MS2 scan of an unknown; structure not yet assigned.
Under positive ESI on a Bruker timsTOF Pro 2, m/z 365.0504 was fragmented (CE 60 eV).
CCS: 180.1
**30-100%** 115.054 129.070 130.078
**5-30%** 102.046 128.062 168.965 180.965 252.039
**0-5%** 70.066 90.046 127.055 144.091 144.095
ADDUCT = [M+H]+
FORMULA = C16H17BrN2O3
SMILES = c1ccc(Br)c(C2CCN(Cc3nc(C(=O)O)co3)CC2)c1
NAME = 2-{[4-(2-bromophenyl)piperidin-1-yl]methyl}-1,3-oxazole-4-carboxylic acid
